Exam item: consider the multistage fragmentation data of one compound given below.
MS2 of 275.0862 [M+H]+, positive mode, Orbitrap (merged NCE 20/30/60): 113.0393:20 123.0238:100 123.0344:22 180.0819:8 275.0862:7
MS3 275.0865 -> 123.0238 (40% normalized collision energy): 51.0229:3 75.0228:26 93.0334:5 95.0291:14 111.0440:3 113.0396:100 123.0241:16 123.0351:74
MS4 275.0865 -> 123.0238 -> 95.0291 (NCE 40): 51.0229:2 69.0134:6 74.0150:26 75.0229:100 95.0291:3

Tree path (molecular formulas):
C11H16FN2O3S+ -(C4H12N2O2S)-> C7H4FO+ -(CO)-> C6H4F+
Question: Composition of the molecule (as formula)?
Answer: C11H15FN2O3S
Question: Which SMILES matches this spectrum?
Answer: C(=O)(c1ccc(F)cc1)N(C)CCNS(C)(=O)=O
